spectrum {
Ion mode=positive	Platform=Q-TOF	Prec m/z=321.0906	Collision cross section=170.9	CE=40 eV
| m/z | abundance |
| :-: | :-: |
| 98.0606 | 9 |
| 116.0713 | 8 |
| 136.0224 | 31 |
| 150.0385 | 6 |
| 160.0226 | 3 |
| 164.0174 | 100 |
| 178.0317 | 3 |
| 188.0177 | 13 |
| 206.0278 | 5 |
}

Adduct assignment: [M+H]+
Predicted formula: C15H16N2O4S
Molecular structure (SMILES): O=C(O)C1CCN(C(=O)CC2Sc3ccccc3NC2=O)C1
